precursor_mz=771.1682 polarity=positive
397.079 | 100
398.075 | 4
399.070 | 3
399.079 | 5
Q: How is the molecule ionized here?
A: [2M+Na]+
Q: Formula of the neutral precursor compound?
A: C19H16F2N2O2S
Q: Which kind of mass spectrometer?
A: Bruker timsTOF Pro 2
Q: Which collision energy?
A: 40 eV
Q: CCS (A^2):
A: 266.1
